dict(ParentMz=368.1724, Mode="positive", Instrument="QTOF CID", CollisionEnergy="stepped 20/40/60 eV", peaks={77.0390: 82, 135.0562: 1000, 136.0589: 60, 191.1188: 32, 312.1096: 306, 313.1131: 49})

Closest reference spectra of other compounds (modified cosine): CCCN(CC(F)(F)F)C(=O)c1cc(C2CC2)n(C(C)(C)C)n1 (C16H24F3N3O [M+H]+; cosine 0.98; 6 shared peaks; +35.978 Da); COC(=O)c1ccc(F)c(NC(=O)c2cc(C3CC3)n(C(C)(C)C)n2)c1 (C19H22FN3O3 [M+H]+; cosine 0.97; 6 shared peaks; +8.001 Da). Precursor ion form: [M+H]+. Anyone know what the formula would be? C19H21N5O3. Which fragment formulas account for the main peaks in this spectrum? 312.1096 C15H14N5O3+; 191.1188 C11H15N2O+; 135.0562 C7H7N2O+; 77.0390 C6H5+. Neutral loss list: C4H8 (butene) to 312.1096. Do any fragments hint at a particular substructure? 77.0390 = phenyl. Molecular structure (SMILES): CC(C)(C)n1nc(C(=O)Nc2ccc(-c3noc(=O)[nH]3)cc2)cc1C1CC1.
